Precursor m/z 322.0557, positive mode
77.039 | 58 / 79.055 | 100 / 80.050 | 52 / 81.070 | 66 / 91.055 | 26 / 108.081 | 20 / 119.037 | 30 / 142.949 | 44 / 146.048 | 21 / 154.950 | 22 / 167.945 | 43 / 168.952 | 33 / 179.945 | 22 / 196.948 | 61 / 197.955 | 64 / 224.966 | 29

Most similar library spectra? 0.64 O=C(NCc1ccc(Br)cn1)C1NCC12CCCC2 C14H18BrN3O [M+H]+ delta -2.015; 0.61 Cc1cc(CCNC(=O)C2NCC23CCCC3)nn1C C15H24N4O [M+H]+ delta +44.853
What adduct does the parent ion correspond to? [M+H]+
Q: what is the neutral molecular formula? C14H16BrN3O
Give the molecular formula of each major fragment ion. 197.955 C7H5BrNO+, 81.070 C6H9+, 79.055 C6H7+
Molecular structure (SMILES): NC1CCC2CN(c3noc4ccc(Br)cc34)CC12
Instrument: Bruker timsTOF Pro 2
Energy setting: 60 eV
CCS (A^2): 168.3
